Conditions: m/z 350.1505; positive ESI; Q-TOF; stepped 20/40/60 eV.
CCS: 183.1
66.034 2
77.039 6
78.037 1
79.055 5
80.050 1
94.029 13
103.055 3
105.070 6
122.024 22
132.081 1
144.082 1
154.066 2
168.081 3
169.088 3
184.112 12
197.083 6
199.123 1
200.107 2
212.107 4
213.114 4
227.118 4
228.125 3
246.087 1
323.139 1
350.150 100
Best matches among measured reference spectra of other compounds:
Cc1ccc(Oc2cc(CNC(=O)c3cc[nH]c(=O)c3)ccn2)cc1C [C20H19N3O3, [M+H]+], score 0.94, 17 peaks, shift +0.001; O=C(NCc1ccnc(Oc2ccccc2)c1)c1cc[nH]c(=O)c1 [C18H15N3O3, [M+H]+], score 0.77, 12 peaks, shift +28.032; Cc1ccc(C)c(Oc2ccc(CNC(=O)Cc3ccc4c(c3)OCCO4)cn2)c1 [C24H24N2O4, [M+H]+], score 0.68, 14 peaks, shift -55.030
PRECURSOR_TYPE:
[M+H]+
Give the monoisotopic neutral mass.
349.1426
Q: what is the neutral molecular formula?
C20H19N3O3
Peak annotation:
197.083 C13H11NO+; 184.112 C13H14N+; 122.024 C6H4NO2+; 105.070 C8H9+; 94.029 C5H4NO+
Which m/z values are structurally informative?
77.039 = phenyl
What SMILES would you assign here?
Cc1cccc(Oc2cc(CNC(=O)c3cc[nH]c(=O)c3)ccn2)c1C
